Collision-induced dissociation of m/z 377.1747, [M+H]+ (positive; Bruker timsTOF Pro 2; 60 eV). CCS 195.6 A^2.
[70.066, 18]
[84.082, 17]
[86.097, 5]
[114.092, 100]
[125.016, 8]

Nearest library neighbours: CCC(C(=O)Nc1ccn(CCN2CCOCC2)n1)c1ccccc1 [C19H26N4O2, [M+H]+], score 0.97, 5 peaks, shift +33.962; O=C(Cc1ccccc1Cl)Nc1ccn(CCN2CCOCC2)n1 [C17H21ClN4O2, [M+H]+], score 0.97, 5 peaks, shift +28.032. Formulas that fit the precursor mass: C19H25ClN4O2 (+2.2 ppm), C19H24F4O3 (+3.4 ppm), C13H27ClF2N4O4 (-3.9 ppm), C16H29ClN4O2S (-6.8 ppm), C16H25FN2O7 (+7.6 ppm); 96 CHNOPSFCl formulas within 10 ppm. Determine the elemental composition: C19H25ClN4O2. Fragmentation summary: 125.016 C7H6Cl+; 114.092 C6H12NO+; 86.097 C5H12N+; 84.082 C5H10N+; 70.066 C4H8N+. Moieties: amide, tertiary amine, benzene ring, morpholine, pyrazole, aryl chloride. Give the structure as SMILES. c1c(NC(=O)C(C)(C)c2ccccc2Cl)cnn1CCN1CCOCC1.
